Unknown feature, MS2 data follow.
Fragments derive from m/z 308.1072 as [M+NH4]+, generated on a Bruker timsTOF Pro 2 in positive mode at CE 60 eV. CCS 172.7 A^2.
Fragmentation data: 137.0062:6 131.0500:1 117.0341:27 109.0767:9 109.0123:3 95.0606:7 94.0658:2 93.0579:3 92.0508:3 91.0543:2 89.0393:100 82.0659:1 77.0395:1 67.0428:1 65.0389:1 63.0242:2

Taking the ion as [M+NH4]+, the neutral mass is 308.1072 - 18.0338 = 290.0734 Da.
Accurate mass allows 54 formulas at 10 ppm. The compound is C14H14N2O3S (+3.0 ppm, 9 rings plus double bonds).
With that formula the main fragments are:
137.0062 C7H5OS+, loss of C7H13N3O2
117.0341 C8H5O+, loss of C6H13N3O2S
109.0767 C6H9N2+, loss of C8H9NO3S
95.0606 C5H7N2+, loss of C9H11NO3S
89.0393 C7H5+, loss of C7H13N3O3S
Cleaved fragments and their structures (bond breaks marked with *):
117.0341 *c1cccc2ccoc12
109.0767 *NC1(C#N)CC1(C)C
Compound: CC1(C)CC1(C#N)NS(=O)(=O)c1cccc2ccoc12; Formula: C14H14N2O3S
